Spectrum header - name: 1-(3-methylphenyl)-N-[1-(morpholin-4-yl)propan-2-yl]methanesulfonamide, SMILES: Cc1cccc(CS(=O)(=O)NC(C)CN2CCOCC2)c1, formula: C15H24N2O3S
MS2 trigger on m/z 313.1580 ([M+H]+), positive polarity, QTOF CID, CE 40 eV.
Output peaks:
major, 30-100%: 105.071 [C8H9+] | moderate, 5-30%: 128.108 [C7H14NO+], 79.055 [C6H7+], 77.039 [C6H5+] | minor, 0-5%: 103.055 [C8H7+]
CCS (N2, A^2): 167.4
